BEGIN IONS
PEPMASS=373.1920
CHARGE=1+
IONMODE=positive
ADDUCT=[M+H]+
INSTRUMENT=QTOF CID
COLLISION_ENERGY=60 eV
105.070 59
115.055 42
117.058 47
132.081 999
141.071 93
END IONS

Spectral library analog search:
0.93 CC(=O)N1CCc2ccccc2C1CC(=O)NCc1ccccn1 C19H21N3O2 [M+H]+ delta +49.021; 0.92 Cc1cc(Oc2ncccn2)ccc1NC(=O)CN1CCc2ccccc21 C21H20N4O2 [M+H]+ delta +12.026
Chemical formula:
C24H24N2O2
Identify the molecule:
2-(2-acetyl-1,2,3,4-tetrahydroisoquinolin-1-yl)-N-[(naphthalen-2-yl)methyl]acetamide
Structure, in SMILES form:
CC(=O)N1CCc2ccccc2C1CC(=O)NCc1ccc2ccccc2c1
